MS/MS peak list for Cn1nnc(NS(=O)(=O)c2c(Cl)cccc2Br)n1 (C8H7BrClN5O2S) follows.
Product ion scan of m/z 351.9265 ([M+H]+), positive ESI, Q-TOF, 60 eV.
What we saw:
+++, above 30% of base peak	94.997, 99.054, 109.992 [C6H3Cl+], 125.988, 129.965 [C5H3ClS+], 188.910 [C6H3BrCl+], 216.915, 238.881
++, 5-30%	157.959
CCS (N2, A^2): 158.2
